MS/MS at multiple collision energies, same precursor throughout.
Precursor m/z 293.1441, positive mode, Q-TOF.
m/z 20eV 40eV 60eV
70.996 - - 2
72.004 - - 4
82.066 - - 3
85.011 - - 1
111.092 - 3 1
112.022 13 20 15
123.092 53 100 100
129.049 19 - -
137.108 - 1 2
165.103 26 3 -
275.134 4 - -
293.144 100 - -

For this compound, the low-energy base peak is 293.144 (C14H21N4OS+) and the high-energy base peak is 123.092 (C7H11N2+).
ADDUCT	[M+H]+
FRAGMENTS	165.103 C9H13N2O+, 129.049 C5H9N2S+, 123.092 C7H11N2+, 112.022 C5H6NS+
FORMULA	C14H20N4OS
SMILES	Cc1csc(CNC(=O)CCc2c(C)nn(C)c2C)n1
